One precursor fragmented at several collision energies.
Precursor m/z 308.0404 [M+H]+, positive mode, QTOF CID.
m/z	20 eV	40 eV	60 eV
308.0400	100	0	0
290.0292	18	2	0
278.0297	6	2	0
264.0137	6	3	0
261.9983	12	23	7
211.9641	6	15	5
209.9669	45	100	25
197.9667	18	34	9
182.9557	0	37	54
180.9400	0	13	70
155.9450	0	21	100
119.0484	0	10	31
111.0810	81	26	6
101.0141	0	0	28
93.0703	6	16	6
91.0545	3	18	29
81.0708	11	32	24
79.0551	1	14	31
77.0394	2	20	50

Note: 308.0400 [C13H15BrN3O+] is the top peak at low CE, replaced by 155.9450 [C5H3BrN+] once the energy is high.
{"fragments": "290.0292 C13H13BrN3+; 261.9983 C11H9BrN3+; 209.9669 C7H5BrN3+; 197.9667 C6H5BrN3+; 182.9557 C6H4BrN2+; 180.9400 C6H2BrN2+; 155.9450 C5H3BrN+; 111.0810 C7H11O+", "formula": "C13H14BrN3O", "smiles": "N#Cc1cc(Br)cnc1NC1CC12CCOCC2"}
